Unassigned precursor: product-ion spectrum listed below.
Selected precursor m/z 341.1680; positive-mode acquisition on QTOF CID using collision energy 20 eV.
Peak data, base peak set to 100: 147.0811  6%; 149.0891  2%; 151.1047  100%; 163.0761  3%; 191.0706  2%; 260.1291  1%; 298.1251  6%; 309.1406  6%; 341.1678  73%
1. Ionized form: [M+H]+
2. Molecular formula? C17H22F2N2O3
3. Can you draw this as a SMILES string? COC(=O)c1ccc(CCC(=O)N2CCN(CC(F)F)CC2)cc1
